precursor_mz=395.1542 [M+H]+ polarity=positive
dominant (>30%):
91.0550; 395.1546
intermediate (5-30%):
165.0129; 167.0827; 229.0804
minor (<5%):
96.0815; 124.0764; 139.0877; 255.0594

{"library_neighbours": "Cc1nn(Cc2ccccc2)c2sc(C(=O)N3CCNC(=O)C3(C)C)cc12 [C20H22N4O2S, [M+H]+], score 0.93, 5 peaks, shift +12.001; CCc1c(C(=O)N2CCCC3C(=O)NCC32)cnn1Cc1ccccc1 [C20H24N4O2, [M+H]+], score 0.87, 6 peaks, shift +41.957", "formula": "C21H22N4O2S", "smiles": "Cc1nn(Cc2ccccc2)c2sc(C(=O)N3CCCC4C(=O)NCC43)cc12", "instrument": "Bruker timsTOF Pro 2", "collision_energy": "stepped 20/40/60 eV", "ccs": "203.2"}
